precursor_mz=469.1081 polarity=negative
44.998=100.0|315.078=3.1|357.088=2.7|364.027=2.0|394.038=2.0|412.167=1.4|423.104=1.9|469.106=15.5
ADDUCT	[M+HCOO]-
FORMULA	C21H25ClO5S
FRAGMENTS	315.078 C18H16ClO3-
NAME	Sotagliflozin
SMILES	CCOc1ccc(Cc2cc(C3OC(SC)C(O)C(O)C3O)ccc2Cl)cc1
INSTRUMENT	Orbitrap ID-X
COLLISION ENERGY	NCE 15
